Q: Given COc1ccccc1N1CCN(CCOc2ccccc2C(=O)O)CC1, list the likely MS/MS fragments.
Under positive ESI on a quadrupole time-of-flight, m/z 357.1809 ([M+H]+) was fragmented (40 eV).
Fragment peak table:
190.111 (rel. 100)[C11H14N2O+] 84.082 (rel. 15)[C5H10N+] 175.088 (rel. 14)[C10H11N2O+] 150.092 (rel. 13)[C9H12NO+] 162.092 (rel. 12)[C10H12NO+] 134.061 (rel. 11)[C8H8NO+] 189.103 (rel. 8)[C11H13N2O+] 219.150 (rel. 6)[C13H19N2O+] 120.045 (rel. 5)[C7H6NO+] 204.127 (rel. 3)[C12H16N2O+] 148.076 (rel. 2)[C9H10NO+] 106.066 (rel. 2)[C7H8N+]
